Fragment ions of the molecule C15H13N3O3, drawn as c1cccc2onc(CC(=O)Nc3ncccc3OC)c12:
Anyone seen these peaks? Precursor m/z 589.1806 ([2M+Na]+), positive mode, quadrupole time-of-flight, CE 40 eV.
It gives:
(147.053,95) C6H8N2NaO+;(306.085,1000) C15H13N3NaO3+
CCS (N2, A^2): 245.6
